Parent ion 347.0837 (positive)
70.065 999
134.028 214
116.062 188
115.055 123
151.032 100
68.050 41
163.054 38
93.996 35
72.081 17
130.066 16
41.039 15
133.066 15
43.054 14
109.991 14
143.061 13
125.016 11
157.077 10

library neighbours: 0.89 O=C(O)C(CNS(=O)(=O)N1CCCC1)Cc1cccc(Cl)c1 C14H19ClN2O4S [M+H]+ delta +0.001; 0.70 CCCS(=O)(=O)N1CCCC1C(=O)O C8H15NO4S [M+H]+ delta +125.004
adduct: [M+H]+
formula: C14H19ClN2O4S
precursor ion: C14H20ClN2O4S+
smiles: OC(=O)C(CNS(=O)(=O)N1CCCC1)Cc1ccc(Cl)cc1
name: 2-[(4-chlorophenyl)methyl]-3-[(pyrrolidine-1-sulfonyl)amino]propanoic acid
instrument: Orbitrap ID-X
collision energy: NCE 60
